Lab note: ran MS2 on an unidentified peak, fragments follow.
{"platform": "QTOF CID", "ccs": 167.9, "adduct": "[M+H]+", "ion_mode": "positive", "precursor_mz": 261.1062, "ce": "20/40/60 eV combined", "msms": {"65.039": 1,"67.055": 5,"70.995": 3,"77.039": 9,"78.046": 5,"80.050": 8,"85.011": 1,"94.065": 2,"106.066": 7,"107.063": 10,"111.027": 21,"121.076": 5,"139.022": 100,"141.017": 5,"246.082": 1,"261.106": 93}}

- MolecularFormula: C14H16N2OS
- Name: 2,5-dimethyl-N-[1-(pyridin-4-yl)ethyl]thiophene-3-carboxamide
- Top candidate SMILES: Cc1cc(C(=O)NC(C)c2ccncc2)c(C)s1
